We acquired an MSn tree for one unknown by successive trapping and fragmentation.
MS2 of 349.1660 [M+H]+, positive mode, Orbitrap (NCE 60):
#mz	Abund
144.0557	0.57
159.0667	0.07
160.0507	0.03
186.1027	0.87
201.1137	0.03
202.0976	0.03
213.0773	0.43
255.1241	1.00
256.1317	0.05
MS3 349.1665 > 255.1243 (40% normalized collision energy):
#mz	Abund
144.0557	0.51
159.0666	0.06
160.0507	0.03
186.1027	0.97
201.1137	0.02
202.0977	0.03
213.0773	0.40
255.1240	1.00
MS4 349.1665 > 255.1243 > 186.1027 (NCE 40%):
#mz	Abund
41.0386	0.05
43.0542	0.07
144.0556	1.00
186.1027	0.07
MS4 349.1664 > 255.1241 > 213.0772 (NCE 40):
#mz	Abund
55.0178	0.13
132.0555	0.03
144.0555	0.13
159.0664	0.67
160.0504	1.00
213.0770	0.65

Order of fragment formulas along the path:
C20H21N4O2+ -(C6H6O)-> C14H15N4O+ -(C3H6)-> C11H9N4O+
formula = C20H20N4O2
smiles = n1cn(CCC)c2cc(-c3noc(C(C)Oc4ccccc4)n3)ccc12
name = 6-[5-(1-PHENOXYETHYL)-1,2,4-OXADIAZOL-3-YL]-1-PROPYL-1H-1,3-BENZODIAZOLE
